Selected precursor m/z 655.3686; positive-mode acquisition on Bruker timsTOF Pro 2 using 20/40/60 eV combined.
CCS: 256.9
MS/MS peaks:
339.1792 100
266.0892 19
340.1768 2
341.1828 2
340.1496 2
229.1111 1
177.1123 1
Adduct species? [2M+Na]+. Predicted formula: C17H24N4O2. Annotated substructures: amide, benzene ring. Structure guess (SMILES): Cc1ccc(OCc2nnc(C)n2C)c(C(=O)NCC(C)C)c1.
